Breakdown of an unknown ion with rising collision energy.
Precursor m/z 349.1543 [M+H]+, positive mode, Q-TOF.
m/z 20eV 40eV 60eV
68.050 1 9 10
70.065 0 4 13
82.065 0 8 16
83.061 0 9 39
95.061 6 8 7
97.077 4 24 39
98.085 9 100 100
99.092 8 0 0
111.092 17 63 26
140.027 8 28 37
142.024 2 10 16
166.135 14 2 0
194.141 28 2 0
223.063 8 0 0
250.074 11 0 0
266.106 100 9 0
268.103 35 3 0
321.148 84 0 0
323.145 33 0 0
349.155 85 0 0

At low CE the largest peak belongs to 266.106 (C13H17ClN3O+); by high CE, 98.085 (C5H10N2+) is largest.
{"fragments": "266.106 C13H17ClN3O+, 250.074 C12H13ClN3O+, 194.141 C9H16N5+, 140.027 C7H7ClN+, 111.092 C6H11N2+, 98.085 C5H10N2+, 97.077 C5H9N2+, 83.061 C4H7N2+", "formula": "C16H21ClN6O", "smiles": "Cn1nncc1CN1CCN(CC(=O)Nc2ccccc2Cl)CC1"}
